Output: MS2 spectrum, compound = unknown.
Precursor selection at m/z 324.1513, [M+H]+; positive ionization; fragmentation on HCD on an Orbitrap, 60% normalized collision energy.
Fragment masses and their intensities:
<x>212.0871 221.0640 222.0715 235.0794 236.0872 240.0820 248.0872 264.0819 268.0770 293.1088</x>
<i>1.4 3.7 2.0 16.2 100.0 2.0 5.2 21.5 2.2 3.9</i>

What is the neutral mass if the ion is [M+H]+? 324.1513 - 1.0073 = 323.1440 Da.
20 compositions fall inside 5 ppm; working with C19H18FN3O (+2.0 ppm; RDBE 12).
Can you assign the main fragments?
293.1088 C18H14FN2O+, loss of methylamine (CH5N)
264.0819 C17H11FNO+, loss of C2H8N2
248.0872 C17H11FN+, loss of C2H8N2O
236.0872 C16H11FN+, loss of C3H8N2O
235.0794 C16H10FN+, loss of C3H9N2O
221.0640 C15H8FN+, loss of C4H11N2O
Bond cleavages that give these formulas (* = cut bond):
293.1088 *Cc1ccc(-c2[nH]c3cc(F)cc4c3c2CCNC4=O)cc1
Taken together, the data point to Rucaparib (C19H18FN3O; [nH]1c(-c2ccc(CNC)cc2)c2c3c(cc(F)cc13)C(=O)NCC2).
